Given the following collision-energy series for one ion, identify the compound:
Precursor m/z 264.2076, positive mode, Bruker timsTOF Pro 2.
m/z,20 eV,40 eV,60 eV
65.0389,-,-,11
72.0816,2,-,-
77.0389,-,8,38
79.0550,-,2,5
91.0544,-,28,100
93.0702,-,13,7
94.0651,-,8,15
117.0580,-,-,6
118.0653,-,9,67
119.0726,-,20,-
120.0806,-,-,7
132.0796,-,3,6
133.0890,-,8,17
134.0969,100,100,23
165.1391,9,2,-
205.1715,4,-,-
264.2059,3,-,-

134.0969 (C9H12N+) rules the low-energy spectrum, and 91.0544 (C7H7+) rules the high-energy one.
Question: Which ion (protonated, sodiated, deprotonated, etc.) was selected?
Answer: [M+H]+
Question: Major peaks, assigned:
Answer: 134.0969 C9H12N+; 133.0890 C9H11N+; 119.0726 C8H9N+; 118.0653 C8H8N+; 94.0651 C6H8N+; 93.0702 C7H9+; 91.0544 C7H7+; 77.0389 C6H5+
Question: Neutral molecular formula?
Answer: C15H25N3O
Question: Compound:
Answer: 2-amino-N-{[3-(dimethylamino)phenyl]methyl}-N-methylpentanamide
Question: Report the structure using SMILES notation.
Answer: CCCC(N)C(=O)N(C)Cc1cccc(N(C)C)c1
